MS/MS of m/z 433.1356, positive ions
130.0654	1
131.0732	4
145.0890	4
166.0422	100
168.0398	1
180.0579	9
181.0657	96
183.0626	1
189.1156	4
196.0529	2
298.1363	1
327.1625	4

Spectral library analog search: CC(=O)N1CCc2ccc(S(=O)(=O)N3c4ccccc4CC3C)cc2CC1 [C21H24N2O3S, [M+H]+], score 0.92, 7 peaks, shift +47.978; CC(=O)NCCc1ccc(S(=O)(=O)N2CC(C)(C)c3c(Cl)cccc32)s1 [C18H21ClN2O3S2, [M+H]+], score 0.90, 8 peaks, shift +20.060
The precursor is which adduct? [M+H]+
Determine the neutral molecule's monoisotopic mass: 432.1274
Anyone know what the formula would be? C22H25ClN2O3S
Fragmentation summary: 180.0579 C10H11ClN+; 166.0422 C9H9ClN+; 145.0890 C10H11N+; 131.0732 C9H9N+
Candidate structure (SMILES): CC(=O)N1CCc2ccc(S(=O)(=O)N3CC(C)(C)c4c(Cl)cccc43)cc2CC1
Instrument: Bruker timsTOF Pro 2
Energy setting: 40 eV
Collision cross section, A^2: 189.2
